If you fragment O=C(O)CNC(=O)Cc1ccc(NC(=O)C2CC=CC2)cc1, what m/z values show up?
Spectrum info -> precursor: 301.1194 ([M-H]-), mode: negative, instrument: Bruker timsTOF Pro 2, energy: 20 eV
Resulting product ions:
- Dominant: 226.0880 [C14H12NO2-],74.0254 [C2H4NO2-],301.1206 [C16H17N2O4-]
- Intermediate: 200.1077 [C13H14NO-],257.1296 [C15H17N2O2-]
